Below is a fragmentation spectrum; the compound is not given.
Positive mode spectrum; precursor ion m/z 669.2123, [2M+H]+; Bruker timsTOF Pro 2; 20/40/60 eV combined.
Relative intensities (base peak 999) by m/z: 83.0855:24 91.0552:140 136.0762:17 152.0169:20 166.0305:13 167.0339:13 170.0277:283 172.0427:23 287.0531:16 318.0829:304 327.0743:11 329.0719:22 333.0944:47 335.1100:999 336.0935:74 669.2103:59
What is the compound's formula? C13H22N2O4S2
Proposed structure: CC(C)(C)CCS(=O)(=O)NCc1cccc(S(N)(=O)=O)c1
